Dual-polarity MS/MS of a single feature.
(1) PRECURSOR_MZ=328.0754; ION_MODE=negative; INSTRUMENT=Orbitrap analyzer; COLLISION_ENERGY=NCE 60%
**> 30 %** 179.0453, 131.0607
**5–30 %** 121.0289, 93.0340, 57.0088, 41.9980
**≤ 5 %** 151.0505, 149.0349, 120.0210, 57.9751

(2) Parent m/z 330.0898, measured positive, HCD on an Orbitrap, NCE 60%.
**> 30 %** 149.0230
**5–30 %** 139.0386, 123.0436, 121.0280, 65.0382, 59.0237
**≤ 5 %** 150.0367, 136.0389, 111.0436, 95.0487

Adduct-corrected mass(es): 329.0827 from 328.0754 as [M-H]-, 329.0825 from 330.0898 as [M+H]+.
FORMULA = C16H15N3O3S
FRAGMENTS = from the [M+H]+ precursor, 149.0230 C8H5O3+; 123.0436 C7H7O2+; 121.0280 C7H5O2+; 65.0382 C5H5+; 59.0237 CH3N2O+
SMILES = Cc1cccc(NC(=S)NNC(=O)c2ccc3c(c2)OCO3)c1
